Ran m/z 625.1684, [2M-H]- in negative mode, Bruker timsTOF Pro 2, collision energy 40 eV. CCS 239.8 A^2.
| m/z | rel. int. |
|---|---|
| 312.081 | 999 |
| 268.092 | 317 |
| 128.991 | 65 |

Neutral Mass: 313.0881
Formula: C15H17ClFNO3
Fragments: 312.081 C15H16ClFNO3-, 128.991 C6H3ClF-
Smiles: O=C(O)CC1CCCN(C(=O)c2cc(F)cc(Cl)c2)CC1
